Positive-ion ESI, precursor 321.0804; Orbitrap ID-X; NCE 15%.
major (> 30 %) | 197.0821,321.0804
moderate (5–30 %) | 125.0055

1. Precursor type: [M+H]+
2. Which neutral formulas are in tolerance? C17H12N4OS (-0.2 ppm), C11H17ClF4N2S (-1.8 ppm), C11H15Cl2FN6 (+3.7 ppm); 36 CHNOPSFCl formulas within 5 ppm
3. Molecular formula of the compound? C17H12N4OS
4. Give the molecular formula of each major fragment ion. 197.0821 C11H9N4+, 125.0055 C6H5OS+
5. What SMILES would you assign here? n1c(Sc2ccc(O)cc2)ccc2nnc(-c3ccccc3)n12
